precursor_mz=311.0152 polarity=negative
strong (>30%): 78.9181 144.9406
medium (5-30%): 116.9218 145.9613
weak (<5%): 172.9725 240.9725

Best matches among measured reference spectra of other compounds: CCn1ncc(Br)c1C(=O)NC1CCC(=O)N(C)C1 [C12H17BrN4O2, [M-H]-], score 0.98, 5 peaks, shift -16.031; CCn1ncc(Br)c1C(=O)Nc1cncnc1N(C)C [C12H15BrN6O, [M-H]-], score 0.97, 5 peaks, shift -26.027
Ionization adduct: [M-H]-
What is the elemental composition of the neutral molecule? C11H13BrN4O2
Assigned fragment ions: 172.9725 C5H6BrN2-, 144.9406 C3H2BrN2-, 78.9181 Br-
Notable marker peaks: 78.9181 = bromide
Give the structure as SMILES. o1c(CC)cnc1NC(=O)c1c(Br)cnn1CC
Instrument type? Bruker timsTOF Pro 2
Energy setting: 40 eV
CCS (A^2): 175.5
